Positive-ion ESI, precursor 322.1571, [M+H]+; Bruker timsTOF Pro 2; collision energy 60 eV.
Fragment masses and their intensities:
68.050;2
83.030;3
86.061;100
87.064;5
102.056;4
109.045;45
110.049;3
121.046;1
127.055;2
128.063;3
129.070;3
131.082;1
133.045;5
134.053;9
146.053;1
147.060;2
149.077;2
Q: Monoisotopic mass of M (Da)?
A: 321.1489
Q: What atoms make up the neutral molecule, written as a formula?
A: C16H20FN3O3
Q: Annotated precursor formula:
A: C16H21FN3O3+
Q: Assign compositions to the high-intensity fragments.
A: 134.053 C9H7F+, 133.045 C9H6F+, 129.070 C10H9+, 109.045 C7H6F+, 102.056 C4H8NO2+, 86.061 C4H8NO+
Q: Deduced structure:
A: NC(=O)C1CN(C(=O)NC2CC(c3cccc(F)c3)C2)CCO1
Q: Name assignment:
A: N4-[(1r,3r)-3-(3-fluorophenyl)cyclobutyl]morpholine-2,4-dicarboxamide
